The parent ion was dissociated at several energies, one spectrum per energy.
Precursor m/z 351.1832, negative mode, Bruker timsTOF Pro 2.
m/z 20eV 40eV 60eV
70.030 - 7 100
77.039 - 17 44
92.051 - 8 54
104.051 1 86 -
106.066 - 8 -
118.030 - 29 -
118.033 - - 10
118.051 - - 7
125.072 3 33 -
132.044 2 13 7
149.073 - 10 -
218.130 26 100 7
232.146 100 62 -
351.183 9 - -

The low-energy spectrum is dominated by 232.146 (C13H18N3O-), the high-energy spectrum by 70.030 (C3H4NO-).
{"adduct": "[M-H]-", "formula": "C20H24N4O2", "smiles": "O=C(NCc1ccccc1)NC1CCN(C(=O)Nc2ccccc2)CC1"}
